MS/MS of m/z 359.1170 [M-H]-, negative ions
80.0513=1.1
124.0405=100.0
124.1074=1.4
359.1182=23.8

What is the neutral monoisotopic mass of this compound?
360.1241
Possible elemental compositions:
C12H20F4N4O2S (-0.1 ppm), C19H21ClN2O3 (+0.6 ppm), C10H25N4O6PS (+2.9 ppm); 97 CHNOPSFCl formulas within 10 ppm
What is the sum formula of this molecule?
C19H21ClN2O3
Q: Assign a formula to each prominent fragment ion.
124.0405 C6H6NO2-
Which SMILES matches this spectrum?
Cc1cc(O)cc(=O)n1CCC(=O)NC(c1ccc(Cl)cc1)C1CC1
Which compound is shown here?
N-[(4-chlorophenyl)(cyclopropyl)methyl]-3-(4-hydroxy-6-methyl-2-oxo-1,2-dihydropyridin-1-yl)propanamide
Instrument:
Bruker timsTOF Pro 2
CE:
20 eV
CCS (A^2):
189.8
